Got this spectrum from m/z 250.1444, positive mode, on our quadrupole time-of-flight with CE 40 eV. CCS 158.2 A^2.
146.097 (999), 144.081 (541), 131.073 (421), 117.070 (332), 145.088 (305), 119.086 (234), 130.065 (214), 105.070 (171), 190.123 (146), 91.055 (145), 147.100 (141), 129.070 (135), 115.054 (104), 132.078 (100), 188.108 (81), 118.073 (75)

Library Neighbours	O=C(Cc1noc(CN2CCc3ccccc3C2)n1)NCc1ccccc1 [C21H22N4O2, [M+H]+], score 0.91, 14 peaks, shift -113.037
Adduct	[M+H]+
Formula	C14H19NO3
Diagnostic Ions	91.055 = benzyl/tropylium
Smiles	Cc1ccccc1C1CN(CCC(=O)O)CCO1
